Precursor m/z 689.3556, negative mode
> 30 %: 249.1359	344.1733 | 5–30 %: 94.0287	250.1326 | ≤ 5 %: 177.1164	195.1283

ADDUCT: [2M-H]-
FORMULA: C17H23N5O3
FRAGMENTS: 344.1733 C17H22N5O3-; 249.1359 C12H17N4O2-; 177.1164 C9H13N4-; 94.0287 C5H4NO-
SMILES: CCCc1n[nH]c(C2CN(C(=O)CCn3ccccc3=O)CCO2)n1
INSTRUMENT: Bruker timsTOF Pro 2
COLLISION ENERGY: 20/40/60 eV combined
CCS: 256.6
